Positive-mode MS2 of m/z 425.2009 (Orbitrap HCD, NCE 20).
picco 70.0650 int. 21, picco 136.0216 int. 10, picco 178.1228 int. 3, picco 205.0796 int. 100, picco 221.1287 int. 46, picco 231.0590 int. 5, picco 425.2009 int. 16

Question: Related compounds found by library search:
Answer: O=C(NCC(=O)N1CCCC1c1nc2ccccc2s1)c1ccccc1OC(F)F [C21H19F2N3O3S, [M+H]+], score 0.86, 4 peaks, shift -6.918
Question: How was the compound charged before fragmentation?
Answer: [M+H]+
Question: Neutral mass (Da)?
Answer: 424.1933
Question: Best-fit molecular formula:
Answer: C23H28N4O2S
Question: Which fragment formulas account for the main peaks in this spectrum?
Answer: 231.0590 C12H11N2OS+, 221.1287 C12H17N2O2+, 205.0796 C11H13N2S+, 178.1228 C11H16NO+, 136.0216 C7H6NS+, 70.0650 C4H8N+
Question: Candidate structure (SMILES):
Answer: CN(C)CCOc1cccc(CNC(=O)N2CCCC2c2nc3ccccc3s2)c1
